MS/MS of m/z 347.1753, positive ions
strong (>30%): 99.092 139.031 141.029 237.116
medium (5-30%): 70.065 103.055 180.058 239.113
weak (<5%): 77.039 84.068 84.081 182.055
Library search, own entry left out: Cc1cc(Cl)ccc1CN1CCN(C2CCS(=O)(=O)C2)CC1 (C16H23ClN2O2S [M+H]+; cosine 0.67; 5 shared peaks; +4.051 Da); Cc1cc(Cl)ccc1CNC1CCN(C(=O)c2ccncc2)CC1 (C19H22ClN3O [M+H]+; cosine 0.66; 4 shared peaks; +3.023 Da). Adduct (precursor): [M+H]+. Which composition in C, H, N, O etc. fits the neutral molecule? C17H23ClN6. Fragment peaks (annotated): 237.116 C13H18ClN2+; 180.058 C10H11ClN+; 139.031 C8H8Cl+; 103.055 C8H7+; 99.092 C5H11N2+; 84.068 C4H8N2+; 77.039 C6H5+; 70.065 C4H8N+. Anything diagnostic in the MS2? 77.039 = phenyl. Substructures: tertiary amine; benzene ring; piperazine; aryl chloride. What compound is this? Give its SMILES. CC(c1ccccc1Cl)N1CCN(Cc2nnnn2C2CC2)CC1. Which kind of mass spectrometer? Bruker timsTOF Pro 2. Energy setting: 40 eV. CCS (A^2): 179.4.
